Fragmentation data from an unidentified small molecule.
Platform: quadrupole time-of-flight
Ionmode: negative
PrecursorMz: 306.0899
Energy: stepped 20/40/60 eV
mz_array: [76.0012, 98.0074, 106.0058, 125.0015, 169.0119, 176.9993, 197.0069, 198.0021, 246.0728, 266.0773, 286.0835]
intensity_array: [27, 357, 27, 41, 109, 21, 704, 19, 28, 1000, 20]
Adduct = [M-H]-
Formula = C12H16F3N3OS
Name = 3-(1-ethylcyclopropyl)-1-[2,2,2-trifluoro-1-(4-methyl-1,3-thiazol-2-yl)ethyl]urea
Smiles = CCC1(NC(=O)NC(c2nc(C)cs2)C(F)(F)F)CC1
